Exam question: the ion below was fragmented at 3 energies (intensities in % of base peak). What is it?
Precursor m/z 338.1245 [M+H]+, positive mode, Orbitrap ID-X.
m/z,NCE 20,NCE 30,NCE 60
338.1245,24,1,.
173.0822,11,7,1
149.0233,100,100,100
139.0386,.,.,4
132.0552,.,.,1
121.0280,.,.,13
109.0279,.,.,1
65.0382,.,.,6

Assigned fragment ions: 173.0822 C9H9N4+; 149.0233 C8H5O3+; 121.0280 C7H5O2+
Anyone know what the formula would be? C17H15N5O3
Molecular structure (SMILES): Cn1cc(-c2nccnc2CNC(=O)c2ccc3c(c2)OCO3)cn1
